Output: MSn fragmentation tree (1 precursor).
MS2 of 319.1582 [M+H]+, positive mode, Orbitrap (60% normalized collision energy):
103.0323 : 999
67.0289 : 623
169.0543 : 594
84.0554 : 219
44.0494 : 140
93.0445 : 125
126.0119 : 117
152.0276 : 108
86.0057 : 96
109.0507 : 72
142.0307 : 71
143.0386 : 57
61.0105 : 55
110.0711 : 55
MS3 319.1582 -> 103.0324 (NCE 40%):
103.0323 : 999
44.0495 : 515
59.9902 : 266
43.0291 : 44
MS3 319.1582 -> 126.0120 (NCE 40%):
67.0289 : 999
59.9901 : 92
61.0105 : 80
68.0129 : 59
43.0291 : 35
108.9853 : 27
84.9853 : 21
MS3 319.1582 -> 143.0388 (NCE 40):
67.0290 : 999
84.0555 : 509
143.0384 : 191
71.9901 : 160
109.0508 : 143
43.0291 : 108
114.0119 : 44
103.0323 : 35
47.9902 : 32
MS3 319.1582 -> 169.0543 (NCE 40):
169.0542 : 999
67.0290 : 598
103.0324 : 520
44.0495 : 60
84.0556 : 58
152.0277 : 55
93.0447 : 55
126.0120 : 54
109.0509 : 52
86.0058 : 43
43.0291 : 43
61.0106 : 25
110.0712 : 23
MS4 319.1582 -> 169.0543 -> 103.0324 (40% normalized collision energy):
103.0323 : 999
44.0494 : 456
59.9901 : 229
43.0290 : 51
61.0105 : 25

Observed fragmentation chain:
C16H23N4OS+ -(C12H19NO)-> C4H4N3S+
C16H23N4OS+ -(C12H16O)-> C4H7N4S+
C16H23N4OS+ -(C10H14O)-> C6H9N4S+
{"formula": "C16H22N4OS", "smiles": "Cc1ccc(C(C)C)c(OCCSc2nc(N)cc(N)n2)c1"}
